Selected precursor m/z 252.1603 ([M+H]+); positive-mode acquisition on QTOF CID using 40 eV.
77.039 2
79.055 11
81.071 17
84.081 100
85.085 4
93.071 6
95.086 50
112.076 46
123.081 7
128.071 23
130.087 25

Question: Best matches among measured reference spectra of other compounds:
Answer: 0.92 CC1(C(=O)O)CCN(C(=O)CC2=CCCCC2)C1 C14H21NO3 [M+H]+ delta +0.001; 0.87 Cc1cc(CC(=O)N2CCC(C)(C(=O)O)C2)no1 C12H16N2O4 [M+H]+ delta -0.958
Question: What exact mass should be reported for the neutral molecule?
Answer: 251.1521
Question: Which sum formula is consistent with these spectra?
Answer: C14H21NO3
Question: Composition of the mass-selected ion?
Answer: C14H22NO3+
Question: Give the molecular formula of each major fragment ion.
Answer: 130.087 C6H12NO2+, 128.071 C6H10NO2+, 123.081 C8H11O+, 112.076 C6H10NO+, 95.086 C7H11+, 84.081 C5H10N+, 81.071 C6H9+, 79.055 C6H7+
Question: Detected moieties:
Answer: carboxylic acid; amide; piperidine
Question: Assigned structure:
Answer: O=C(O)C1CCCN(C(=O)CC2=CCCCC2)C1
Question: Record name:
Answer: 1-[2-(cyclohex-1-en-1-yl)acetyl]piperidine-3-carboxylic acid
